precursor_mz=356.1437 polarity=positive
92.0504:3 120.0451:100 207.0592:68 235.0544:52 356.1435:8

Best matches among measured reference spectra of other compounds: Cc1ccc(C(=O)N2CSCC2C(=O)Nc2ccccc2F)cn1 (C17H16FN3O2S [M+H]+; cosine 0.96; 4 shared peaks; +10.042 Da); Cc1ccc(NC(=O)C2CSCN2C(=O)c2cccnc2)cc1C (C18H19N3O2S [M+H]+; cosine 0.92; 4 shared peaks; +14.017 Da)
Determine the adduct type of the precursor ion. [M+H]+
Which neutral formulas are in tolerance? C14H24F2NO5P (+1.1 ppm), C19H18F5N (+1.4 ppm), C19H21N3O2S (+2.7 ppm); 72 CHNOPSFCl formulas within 10 ppm
What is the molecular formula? C19H21N3O2S
Give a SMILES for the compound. O=C(Nc1ccc(C)c(C)c1)C1CSCN1C(=O)c1ccc(C)nc1
Putative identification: N-(3,4-dimethylphenyl)-3-(6-methylpyridine-3-carbonyl)-1,3-thiazolidine-4-carboxamide
Which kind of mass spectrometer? Bruker timsTOF Pro 2
Energy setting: 20 eV
CCS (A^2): 186.3
